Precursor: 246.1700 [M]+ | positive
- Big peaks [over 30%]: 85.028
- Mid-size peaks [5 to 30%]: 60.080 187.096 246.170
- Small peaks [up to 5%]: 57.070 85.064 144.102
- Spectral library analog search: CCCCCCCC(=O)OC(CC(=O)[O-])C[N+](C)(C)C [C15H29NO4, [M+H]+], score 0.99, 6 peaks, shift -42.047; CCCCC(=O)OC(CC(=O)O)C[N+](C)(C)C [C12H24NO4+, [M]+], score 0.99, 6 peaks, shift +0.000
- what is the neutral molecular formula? C12H24NO4+
- Main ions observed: 187.096 C9H15O4+, 85.064 C5H9O+, 85.028 C4H5O2+, 60.080 C3H10N+
- Assigned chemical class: Organonitrogen compounds / Quaternary ammonium salts
- Structure, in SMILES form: CC(C)CC(=O)OC(CC(=O)O)C[N+](C)(C)C
- Can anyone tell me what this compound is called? isovaleryl-l-carnitine
- Taxa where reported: Panax ginseng
- Which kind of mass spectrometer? Orbitrap ID-X
- Collision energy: NCE 30
